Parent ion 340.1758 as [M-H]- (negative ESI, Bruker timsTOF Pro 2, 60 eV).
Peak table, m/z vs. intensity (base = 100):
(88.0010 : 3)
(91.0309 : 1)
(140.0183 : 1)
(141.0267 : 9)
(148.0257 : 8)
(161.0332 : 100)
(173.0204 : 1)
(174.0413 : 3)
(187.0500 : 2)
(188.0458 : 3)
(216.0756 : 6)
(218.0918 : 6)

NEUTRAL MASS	341.1827
PRECURSOR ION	C16H21F3N5-
FORMULA	C16H22F3N5
SMILES	c1(C2CCCN(Cc3cn(C)nc3CC)C2)ncc(C(F)(F)F)[nH]1
